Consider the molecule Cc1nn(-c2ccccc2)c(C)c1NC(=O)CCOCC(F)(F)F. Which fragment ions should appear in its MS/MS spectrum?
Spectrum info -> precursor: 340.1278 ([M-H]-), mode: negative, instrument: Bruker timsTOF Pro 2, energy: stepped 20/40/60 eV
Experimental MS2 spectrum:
tall (above 30% of base peak):
99.0065 / 320.1219 / 340.1281
medium (5-30%):
68.9962 / 79.0000 / 240.1147 / 280.1092
Ion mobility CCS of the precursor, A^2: 181.6
